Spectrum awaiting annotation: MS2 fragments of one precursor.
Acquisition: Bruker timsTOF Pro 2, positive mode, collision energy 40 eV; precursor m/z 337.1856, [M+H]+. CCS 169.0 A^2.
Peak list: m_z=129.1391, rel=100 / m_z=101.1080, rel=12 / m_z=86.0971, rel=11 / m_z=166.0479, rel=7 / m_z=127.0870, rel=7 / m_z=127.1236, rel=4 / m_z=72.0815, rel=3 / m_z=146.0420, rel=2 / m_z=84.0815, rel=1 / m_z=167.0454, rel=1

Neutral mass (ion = [M+H]+): 337.1856 - 1.0073 = 336.1783 Da.
Mass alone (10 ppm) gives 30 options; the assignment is C14H23F3N4O2, error +3.0 ppm, RDBE 4.
Proposed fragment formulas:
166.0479 C6H7F3NO+, loss of C8H17N3O
129.1391 C7H17N2+, loss of C7H7F3N2O2
127.1236 C7H15N2+, loss of C7H9F3N2O2
127.0870 C6H11N2O+, loss of C8H13F3N2O
101.1080 C5H13N2+, loss of C9H11F3N2O2
86.0971 C5H12N+, loss of C9H12F3N3O2
72.0815 C4H10N+, loss of C10H14F3N3O2
Fragments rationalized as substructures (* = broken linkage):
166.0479 *C1CC(=O)N(CC(F)(F)F)C1
129.1391 *N1CCCN(CC)CC1
127.1236 *N1CCCN(CC)CC1
127.0870 *C(=O)N1CCCN(*)CC1
Answer: C14H23F3N4O2, CCN1CCCN(C(=O)NC2CC(=O)N(CC(F)(F)F)C2)CC1
